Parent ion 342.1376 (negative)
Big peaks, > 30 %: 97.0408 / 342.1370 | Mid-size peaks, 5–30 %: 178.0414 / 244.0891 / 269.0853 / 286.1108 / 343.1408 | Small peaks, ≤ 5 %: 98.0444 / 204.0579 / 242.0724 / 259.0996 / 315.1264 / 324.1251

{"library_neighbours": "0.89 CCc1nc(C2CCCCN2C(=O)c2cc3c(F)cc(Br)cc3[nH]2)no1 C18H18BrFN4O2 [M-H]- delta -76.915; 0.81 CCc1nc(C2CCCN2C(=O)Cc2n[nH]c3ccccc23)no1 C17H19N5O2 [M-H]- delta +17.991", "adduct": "[M-H]-", "formula": "C17H18FN5O2", "fragments": "286.1108 C14H13FN5O-, 244.0891 C13H11FN3O-, 97.0408 C4H5N2O-", "smiles": "CCc1nc(C2CCCCN2C(=O)c2cc(F)cc3[nH]cnc23)no1", "instrument": "Bruker timsTOF Pro 2", "collision_energy": "20 eV", "ccs": "182.7"}
